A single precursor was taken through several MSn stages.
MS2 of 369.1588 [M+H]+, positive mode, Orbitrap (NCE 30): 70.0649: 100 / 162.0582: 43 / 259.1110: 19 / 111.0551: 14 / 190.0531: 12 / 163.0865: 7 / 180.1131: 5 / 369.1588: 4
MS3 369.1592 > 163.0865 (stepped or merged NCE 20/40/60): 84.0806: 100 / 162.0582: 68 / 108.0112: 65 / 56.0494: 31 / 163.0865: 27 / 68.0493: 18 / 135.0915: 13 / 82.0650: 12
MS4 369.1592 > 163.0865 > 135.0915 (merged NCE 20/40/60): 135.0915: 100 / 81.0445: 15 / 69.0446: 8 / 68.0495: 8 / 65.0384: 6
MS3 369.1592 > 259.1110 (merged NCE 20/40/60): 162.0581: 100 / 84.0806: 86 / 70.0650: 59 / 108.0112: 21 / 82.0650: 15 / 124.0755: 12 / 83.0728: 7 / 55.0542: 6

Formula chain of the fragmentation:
C16H25N4O4S+ -(C7H14N2O3S)-> C9H11N2O+ -(CO)-> C8H11N2+
C16H25N4O4S+ -(C5H6N2O)-> C11H19N2O3S+
Formula: C16H24N4O4S
Smiles: Cc1ccc(OC2CCN(C(=O)C3CCN(S(C)(=O)=O)CC3)C2)nn1
